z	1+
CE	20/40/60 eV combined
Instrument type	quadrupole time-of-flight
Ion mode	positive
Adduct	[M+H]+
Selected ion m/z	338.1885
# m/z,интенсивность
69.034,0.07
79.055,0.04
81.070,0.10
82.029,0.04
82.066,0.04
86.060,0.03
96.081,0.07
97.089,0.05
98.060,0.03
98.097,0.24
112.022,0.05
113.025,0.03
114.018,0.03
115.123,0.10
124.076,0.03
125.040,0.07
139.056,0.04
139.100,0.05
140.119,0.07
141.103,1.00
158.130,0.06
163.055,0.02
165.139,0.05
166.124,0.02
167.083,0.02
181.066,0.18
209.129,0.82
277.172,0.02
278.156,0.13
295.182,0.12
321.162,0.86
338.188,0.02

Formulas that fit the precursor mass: C19H28ClNO2 (+1.1 ppm), C16H29ClFNO3 (-2.3 ppm), C17H24FN3O3 (+3.1 ppm), C10H27N9S2 (-5.5 ppm), C15H32NO3PS (-8.4 ppm); 31 CHNOPSFCl formulas within 10 ppm
What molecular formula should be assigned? C17H24FN3O3
Neutral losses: H3N (ammonia) to 321.162
Functional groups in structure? amide, urea, benzene ring, piperidine, aryl fluoride
SMILES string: NC(=O)NCC1CCCCN1C(=O)CCCOc1ccccc1F
